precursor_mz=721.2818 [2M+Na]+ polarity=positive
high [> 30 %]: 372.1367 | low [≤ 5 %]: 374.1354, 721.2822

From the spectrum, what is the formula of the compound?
C17H23N3O3S
Instrument:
Bruker timsTOF Pro 2
Which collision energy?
20 eV
Collision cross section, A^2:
269.9
